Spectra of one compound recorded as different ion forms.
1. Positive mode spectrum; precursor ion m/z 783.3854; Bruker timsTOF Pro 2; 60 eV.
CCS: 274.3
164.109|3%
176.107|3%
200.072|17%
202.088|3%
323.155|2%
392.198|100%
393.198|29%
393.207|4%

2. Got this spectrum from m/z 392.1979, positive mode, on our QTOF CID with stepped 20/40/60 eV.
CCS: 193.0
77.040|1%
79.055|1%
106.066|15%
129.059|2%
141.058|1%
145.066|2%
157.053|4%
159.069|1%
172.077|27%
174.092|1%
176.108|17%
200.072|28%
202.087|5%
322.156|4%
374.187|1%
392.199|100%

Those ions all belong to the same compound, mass 391.1891 from 783.3854 as [2M+H]+; 391.1906 from 392.1979 as [M+H]+.
1. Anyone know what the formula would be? C23H25N3O3
2. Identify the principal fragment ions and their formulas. from the [M+H]+ precursor, 202.087 C12H12NO2+, 200.072 C12H10NO2+, 176.108 C11H14NO+, 172.077 C11H10NO+, 106.066 C7H8N+
3. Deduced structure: Cc1nc2cc(OC)ccc2cc1C(=O)NCc1cccc(NC(=O)CCC)c1
